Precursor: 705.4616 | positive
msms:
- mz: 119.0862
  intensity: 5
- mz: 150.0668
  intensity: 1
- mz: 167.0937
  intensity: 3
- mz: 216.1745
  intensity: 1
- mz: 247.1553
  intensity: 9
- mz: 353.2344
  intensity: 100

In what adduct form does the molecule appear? [2M+H]+. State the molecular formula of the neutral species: C21H28N4O. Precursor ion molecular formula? C42H57N8O2+. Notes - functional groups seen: amide; benzene ring. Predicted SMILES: Cc1ccc(C2(CNC(=O)C3CCc4nncn4C3)CCCC2)c(C)c1. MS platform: Bruker timsTOF Pro 2. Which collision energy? 60 eV. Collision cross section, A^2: 273.2.
